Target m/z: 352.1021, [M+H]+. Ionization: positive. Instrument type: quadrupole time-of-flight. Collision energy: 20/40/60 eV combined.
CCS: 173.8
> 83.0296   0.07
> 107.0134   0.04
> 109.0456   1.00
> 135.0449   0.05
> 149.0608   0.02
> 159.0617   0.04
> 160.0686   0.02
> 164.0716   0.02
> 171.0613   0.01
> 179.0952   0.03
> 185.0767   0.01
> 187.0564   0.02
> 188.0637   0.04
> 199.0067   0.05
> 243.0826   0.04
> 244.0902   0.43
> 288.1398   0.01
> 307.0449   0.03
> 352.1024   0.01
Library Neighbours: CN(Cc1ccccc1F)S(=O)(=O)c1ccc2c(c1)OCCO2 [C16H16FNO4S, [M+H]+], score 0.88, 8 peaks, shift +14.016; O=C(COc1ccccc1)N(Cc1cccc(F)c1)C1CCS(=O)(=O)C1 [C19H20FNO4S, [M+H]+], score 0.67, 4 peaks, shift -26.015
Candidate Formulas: C17H18FNO4S (+2.2 ppm), C11H14N9O3P (-2.6 ppm), C13H23ClN3O2PS (+3.2 ppm); 95 CHNOPSFCl formulas within 10 ppm
Formula: C17H18FNO4S
Diagnostic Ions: 109.0456 = fluorobenzyl
Name: N-ethyl-N-[(3-fluorophenyl)methyl]-2,3-dihydro-1,4-benzodioxine-6-sulfonamide
Smiles: N(CC)(Cc1cccc(F)c1)S(=O)(=O)c1ccc2c(c1)OCCO2
